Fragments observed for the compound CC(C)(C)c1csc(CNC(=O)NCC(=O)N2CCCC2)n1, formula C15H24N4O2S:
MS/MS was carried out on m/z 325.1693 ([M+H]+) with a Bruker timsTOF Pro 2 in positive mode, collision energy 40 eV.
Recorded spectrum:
strong (>30%): 154.0693 [C8H12NS+]
medium (5-30%): 72.0811 [C4H10N+] 98.0605 [C5H8NO+] 101.0352 [C3H5N2O2+] 113.0396 129.1030 [C6H13N2O+] 155.0822 [C7H11N2O2+] 156.0650 197.0749 [C9H13N2OS+]
weak (<5%): 84.0812 [C5H10N+] 85.0401 [C3H5N2O+] 108.0807 112.0767 [C6H10NO+] 114.0497
CCS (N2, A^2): 180.0
